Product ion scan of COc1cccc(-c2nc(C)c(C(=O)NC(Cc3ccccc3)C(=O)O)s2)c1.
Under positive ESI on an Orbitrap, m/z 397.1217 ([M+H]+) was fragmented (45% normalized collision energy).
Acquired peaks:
70.9947 ... 10 / 120.0804 ... 14 <C8H10N+> / 134.0603 ... 7 <C8H8NO+> / 151.0210 ... 31 / 204.0479 ... 20 <C11H10NOS+>
205.0555 ... 16 <C11H11NOS+> / 206.0635 ... 22 <C11H12NOS+> / 232.0427 ... 100 <C12H10NO2S+> / 351.1170 ... 59 <C20H19N2O2S+>
